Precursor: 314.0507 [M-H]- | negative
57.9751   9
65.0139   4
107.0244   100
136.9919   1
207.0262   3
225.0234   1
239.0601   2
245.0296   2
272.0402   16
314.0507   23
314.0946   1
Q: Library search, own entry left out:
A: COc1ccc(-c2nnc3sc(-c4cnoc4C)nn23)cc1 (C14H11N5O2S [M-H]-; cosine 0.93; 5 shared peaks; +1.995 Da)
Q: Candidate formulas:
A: C11H16F3NO2S2 (+1.7 ppm), C14H10FN5OS (-3.3 ppm), C15H16Cl2FNO (-4.2 ppm); 27 CHNOPSFCl formulas within 5 ppm
Q: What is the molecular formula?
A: C14H10FN5OS
Q: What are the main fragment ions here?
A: 272.0402 C12H7FN5S-
Q: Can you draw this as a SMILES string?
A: Cc1oncc1-c1nn2c(Cc3ccccc3F)nnc2s1
Q: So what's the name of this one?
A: 3-(2-fluorobenzyl)-6-(5-methyl-4-isoxazolyl)[1,2,4]triazolo[3,4-b][1,3,4]thiadiazole
Q: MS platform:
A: Orbitrap ID-X
Q: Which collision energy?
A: NCE 30%
